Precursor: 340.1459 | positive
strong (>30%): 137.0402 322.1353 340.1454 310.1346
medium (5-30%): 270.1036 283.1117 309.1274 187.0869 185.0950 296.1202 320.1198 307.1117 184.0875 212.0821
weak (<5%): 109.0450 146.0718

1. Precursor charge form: [M+H]+
2. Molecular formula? C19H18FN3O2
3. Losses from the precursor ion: H2O (water) to 322.1353; CH2O (formaldehyde) to 310.1346
4. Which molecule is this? 2-fluoro-4-methyl-N-[2-(oxolan-2-yl)-1H-1,3-benzodiazol-5-yl]benzamide
5. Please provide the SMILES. c1c(C)ccc(C(=O)Nc2ccc3[nH]c(C4CCCO4)nc3c2)c1F
6. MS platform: Bruker timsTOF Pro 2
7. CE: 40 eV
8. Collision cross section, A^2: 187.4
